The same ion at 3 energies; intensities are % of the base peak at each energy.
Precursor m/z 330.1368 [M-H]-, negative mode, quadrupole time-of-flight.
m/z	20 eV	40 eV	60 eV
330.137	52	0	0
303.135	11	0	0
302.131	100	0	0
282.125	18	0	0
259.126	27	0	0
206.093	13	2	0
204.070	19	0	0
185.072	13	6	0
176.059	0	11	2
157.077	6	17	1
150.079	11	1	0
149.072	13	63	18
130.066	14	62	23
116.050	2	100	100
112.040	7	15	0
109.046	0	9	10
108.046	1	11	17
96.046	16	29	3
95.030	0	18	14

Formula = C16H18FN5O2
Smiles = Cc1c(NC(=O)C2(C)CNC(=O)C2)nnn1Cc1ccccc1F
